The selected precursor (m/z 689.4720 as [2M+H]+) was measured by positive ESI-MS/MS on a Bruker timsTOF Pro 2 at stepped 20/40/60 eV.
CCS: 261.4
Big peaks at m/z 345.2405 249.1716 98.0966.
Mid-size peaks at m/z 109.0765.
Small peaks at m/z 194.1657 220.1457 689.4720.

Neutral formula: C18H28N6O
Annotate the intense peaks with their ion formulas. 345.2405 C18H29N6O+; 249.1716 C13H21N4O+; 109.0765 C6H9N2+; 98.0966 C6H12N+
What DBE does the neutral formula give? 8
Annotation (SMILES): CCn1cc(CNC(=O)N2CCCCCC2c2c(C)n[nH]c2C)cn1
